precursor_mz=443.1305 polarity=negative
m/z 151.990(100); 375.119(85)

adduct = [M+Cl]-
formula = C24H25ClN2O2
class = Benzenoids / Naphthalenes
smiles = CC(C)(Cc1ccc2ccccc2c1)NCC(O)COc1cccc(Cl)c1C#N
instrument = Orbitrap ID-X
collision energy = NCE 15%
